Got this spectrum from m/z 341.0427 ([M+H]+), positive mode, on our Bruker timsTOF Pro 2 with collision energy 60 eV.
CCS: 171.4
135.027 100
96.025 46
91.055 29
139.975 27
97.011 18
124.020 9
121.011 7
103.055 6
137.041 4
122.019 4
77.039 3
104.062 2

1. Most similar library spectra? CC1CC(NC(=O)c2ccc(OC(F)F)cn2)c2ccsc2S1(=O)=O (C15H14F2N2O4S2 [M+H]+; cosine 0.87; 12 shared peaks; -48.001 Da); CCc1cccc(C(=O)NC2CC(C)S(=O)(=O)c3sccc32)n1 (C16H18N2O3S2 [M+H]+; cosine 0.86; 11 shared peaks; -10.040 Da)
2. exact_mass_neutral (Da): 340.0352
3. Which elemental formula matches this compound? C14H13FN2O3S2
4. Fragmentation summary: 139.975 C6H4S2+; 137.041 C8H9S+; 135.027 C8H7S+; 124.020 C6H3FNO+; 97.011 C5H5S+; 96.025 C5H3FN+
5. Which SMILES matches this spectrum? CC1CC(NC(=O)c2ccc(F)cn2)c2ccsc2S1(=O)=O
